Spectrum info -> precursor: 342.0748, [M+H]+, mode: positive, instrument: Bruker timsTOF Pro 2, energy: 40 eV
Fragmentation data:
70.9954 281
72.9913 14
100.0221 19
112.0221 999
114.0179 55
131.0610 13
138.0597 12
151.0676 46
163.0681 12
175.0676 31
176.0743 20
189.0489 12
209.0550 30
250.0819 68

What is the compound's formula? C14H16FN3O2S2
Which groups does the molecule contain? aniline nitrogen; sulfonamide; benzene ring; thiazole; aryl fluoride
In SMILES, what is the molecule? Cc1nc(CNc2ccc(F)c(N3CCCS3(=O)=O)c2)cs1
